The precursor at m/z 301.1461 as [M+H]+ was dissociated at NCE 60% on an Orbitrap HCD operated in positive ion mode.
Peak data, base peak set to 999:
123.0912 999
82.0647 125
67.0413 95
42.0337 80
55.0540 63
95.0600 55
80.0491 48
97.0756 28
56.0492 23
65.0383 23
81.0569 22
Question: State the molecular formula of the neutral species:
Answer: C16H17FN4O
Question: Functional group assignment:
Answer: benzene ring, pyrazole, aryl fluoride
Question: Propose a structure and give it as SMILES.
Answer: Cc1cc(C)n(C(C)c2nc(-c3ccc(F)c(C)c3)no2)n1
